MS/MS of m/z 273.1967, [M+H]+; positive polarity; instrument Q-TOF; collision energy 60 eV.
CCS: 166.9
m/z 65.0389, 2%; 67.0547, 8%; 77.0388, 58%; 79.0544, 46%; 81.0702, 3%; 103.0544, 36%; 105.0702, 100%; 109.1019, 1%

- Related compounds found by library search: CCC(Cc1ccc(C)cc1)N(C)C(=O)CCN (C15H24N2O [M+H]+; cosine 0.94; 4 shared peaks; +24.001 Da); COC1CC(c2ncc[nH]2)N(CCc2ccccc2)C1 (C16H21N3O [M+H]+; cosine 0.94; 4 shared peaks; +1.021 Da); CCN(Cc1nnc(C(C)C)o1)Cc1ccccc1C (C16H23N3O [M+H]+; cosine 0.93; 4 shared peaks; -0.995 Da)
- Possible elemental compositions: C17H24N2O (+2.1 ppm), C14H25FN2O2 (-2.1 ppm), C7H22F2N8O (+3.5 ppm), C10H21FN8 (+7.7 ppm); 7 CHNOPSFCl formulas within 10 ppm
- Proposed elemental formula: C17H24N2O
- What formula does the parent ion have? C17H25N2O+
- How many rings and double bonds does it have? 7
- Anyone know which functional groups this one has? urea; benzene ring
- Putative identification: 3-[2-(cyclohex-1-en-1-yl)ethyl]-1-(1-phenylethyl)urea
- Which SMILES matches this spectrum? CC(NC(=O)NCCC1=CCCCC1)c1ccccc1
